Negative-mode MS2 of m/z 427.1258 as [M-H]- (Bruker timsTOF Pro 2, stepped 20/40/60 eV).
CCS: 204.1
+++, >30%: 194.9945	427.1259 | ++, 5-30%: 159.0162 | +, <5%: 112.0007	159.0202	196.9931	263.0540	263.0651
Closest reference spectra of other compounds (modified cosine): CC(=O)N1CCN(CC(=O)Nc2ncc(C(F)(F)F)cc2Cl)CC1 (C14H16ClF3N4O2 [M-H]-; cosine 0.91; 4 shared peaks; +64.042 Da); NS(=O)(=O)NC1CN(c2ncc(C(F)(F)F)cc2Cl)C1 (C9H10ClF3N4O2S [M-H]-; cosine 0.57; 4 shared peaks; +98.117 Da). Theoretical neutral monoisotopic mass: 428.1339. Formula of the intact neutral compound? C18H20ClF3N6O. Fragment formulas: 194.9945 C6H3ClF3N2-, 159.0162 C6H2F3N2-. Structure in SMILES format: O=C(NCc1nnc2n1CCC2)C1CCN(c2ncc(C(F)(F)F)cc2Cl)CC1.
